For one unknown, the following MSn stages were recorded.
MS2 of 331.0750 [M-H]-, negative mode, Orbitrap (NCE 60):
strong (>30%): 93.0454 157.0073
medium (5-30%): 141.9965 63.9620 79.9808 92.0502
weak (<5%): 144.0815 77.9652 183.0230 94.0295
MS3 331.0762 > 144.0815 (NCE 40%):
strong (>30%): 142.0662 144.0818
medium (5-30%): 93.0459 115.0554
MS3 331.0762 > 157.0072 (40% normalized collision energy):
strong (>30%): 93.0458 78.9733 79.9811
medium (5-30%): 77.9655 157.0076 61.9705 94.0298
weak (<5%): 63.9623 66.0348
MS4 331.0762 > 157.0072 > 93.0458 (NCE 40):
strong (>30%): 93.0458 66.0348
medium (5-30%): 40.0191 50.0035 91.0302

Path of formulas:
C16H15N2O4S- -(C6H5NO4S)-> C10H10N-
C16H15N2O4S- -(C11H10O2)-> C5H5N2O2S-
Q: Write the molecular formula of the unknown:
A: C16H16N2O4S
Q: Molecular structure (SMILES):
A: O=C(O)c1ncccc1S(=O)(=O)NC1CCc2ccccc2C1
